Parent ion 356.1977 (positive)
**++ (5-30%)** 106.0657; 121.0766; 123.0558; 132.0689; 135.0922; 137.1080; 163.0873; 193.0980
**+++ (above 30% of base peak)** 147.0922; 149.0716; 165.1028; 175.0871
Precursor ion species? [M+H]+. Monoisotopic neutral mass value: 355.1896. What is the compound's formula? C20H25N3O3. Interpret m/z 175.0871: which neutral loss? C10H15NO2. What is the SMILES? CC1CN(C(=O)c2cn(C)nc2C2CCOCC2)Cc2ccccc2O1. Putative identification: 2-methyl-4-[1-methyl-3-(oxan-4-yl)-1H-pyrazole-4-carbonyl]-2,3,4,5-tetrahydro-1,4-benzoxazepine. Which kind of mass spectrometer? Bruker timsTOF Pro 2. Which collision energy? 40 eV. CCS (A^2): 180.4.
